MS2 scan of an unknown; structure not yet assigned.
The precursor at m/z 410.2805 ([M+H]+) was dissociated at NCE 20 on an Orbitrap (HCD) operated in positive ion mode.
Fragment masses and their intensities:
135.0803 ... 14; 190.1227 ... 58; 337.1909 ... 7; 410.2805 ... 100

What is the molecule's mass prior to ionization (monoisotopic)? 409.2729
Anyone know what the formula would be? C25H35N3O2
Top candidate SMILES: CCN(CC)Cc1ccc(C(=O)N(CCc2ccccc2OC)C2CCNC2)cc1
